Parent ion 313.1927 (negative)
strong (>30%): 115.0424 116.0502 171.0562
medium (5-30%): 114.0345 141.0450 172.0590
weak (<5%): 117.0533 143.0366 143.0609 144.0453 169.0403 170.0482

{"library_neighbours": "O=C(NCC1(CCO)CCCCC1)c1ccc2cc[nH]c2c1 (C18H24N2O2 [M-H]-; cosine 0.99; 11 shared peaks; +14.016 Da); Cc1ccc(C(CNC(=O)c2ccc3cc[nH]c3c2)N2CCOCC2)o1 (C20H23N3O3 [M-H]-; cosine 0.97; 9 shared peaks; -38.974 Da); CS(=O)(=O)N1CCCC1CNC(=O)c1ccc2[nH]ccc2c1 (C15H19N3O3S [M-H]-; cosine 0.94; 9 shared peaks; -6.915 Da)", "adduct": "[M-H]-", "candidate_formulas": "C11H28ClFN6O (+0.8 ppm), C19H26N2O2 (+1.7 ppm), C16H30ClF3 (+3.7 ppm), C16H30N2O2S (-9.0 ppm), C17H25F3N2 (+9.5 ppm); 18 CHNOPSFCl formulas within 10 ppm", "formula": "C19H26N2O2", "smiles": "COCCC1(CNC(=O)c2ccc3cc[nH]c3c2)CCCCC1", "instrument": "Bruker timsTOF Pro 2", "collision_energy": "60 eV", "ccs": "186.2"}
